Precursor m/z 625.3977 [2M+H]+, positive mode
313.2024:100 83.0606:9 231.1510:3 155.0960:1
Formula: C18H24N4O
Precursor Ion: C36H49N8O2+
Fragments: 313.2024 C18H25N4O+; 231.1510 C14H19N2O+; 83.0606 C4H7N2+
Smiles: CC(NC(=O)NCc1cnn(C)c1)c1ccc2c(c1)CCCC2
Instrument: Bruker timsTOF Pro 2
Collision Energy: 20 eV
Ccs: 255.2
